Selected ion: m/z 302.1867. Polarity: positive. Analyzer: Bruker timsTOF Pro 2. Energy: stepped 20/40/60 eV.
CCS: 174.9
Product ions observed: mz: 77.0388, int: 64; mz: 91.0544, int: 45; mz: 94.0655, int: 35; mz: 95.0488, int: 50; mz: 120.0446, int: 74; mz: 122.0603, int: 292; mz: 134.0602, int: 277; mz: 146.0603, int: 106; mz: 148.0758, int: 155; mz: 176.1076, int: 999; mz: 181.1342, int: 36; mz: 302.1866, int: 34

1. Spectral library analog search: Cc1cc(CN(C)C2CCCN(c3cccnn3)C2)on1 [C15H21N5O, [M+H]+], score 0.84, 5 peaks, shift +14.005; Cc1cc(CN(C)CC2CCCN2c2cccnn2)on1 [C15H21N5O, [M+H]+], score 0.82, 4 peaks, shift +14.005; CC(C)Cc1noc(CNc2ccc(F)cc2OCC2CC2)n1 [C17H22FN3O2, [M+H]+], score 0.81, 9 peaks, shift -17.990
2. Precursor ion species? [M+H]+
3. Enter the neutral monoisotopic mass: 301.1790
4. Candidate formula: C17H23N3O2
5. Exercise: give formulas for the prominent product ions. 176.1076 C11H14NO+; 134.0602 C8H8NO+; 122.0603 C7H8NO+
6. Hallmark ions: 77.0388 = phenyl
7. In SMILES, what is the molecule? CC(C)Cc1noc(CNc2ccccc2OCC2CC2)n1
